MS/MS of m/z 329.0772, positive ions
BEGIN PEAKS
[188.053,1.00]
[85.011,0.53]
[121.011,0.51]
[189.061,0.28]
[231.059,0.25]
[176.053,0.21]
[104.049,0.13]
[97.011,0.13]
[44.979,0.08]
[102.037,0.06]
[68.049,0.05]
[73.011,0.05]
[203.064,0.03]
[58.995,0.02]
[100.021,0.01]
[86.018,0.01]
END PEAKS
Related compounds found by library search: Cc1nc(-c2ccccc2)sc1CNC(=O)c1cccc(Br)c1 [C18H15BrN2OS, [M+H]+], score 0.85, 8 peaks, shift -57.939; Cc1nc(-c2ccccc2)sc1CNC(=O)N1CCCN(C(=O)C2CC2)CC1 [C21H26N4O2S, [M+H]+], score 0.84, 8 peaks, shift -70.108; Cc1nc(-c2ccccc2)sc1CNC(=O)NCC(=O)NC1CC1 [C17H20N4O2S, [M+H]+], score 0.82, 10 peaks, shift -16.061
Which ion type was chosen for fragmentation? [M+H]+
Anyone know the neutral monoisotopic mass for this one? 328.0704
Best-fit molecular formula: C17H16N2OS2
Assign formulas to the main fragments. 231.059 C12H11N2OS+; 203.064 C11H11N2S+; 189.061 C11H11NS+; 188.053 C11H10NS+; 176.053 C10H10NS+; 97.011 C5H5S+; 85.011 C4H5S+
Functional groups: amide; benzene ring; thiophene; thiazole
Best-matching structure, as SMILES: Cc1nc(-c2ccccc2)sc1CNC(=O)Cc1cccs1
Which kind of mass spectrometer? Orbitrap ID-X
Energy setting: NCE 60
